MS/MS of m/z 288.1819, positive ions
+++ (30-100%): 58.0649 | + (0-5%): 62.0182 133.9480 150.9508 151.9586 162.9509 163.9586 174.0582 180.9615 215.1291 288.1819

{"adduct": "[M+H]+", "neutral_mass": "287.1746", "formula": "C15H21N5O", "precursor_ion": "C15H22N5O+", "fragments": "58.0649 C3H8N+", "diagnostic_ions": "58.0649 = dimethyliminium", "smiles": "CN(C)CC(=O)N1CCN(c2cccc3[nH]cnc23)CC1", "instrument": "Orbitrap ID-X", "collision_energy": "NCE 30%"}
